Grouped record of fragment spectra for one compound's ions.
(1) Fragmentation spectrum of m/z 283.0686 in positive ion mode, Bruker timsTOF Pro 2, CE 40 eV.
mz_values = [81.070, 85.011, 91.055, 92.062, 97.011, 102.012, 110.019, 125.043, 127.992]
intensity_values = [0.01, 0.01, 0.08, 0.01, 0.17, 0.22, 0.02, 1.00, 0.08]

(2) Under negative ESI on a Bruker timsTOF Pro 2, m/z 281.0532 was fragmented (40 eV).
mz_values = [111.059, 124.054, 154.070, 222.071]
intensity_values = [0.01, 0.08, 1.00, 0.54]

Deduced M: 282.0613 from 283.0686 as [M+H]+; 282.0605 from 281.0532 as [M-H]-.
Q: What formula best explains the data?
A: C11H14N4OS2
Q: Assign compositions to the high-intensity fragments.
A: from the [M+H]+ precursor, 127.992 C3H2N3OS+, 125.043 C7H9S+, 102.012 C2H4N3S+, 97.011 C5H5S+
Q: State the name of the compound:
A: 1-methyl-1-[1-(5-methylthiophen-2-yl)ethyl]-3-(1,3,4-thiadiazol-2-yl)urea
Q: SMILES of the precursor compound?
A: Cc1ccc(C(C)N(C)C(=O)Nc2nncs2)s1
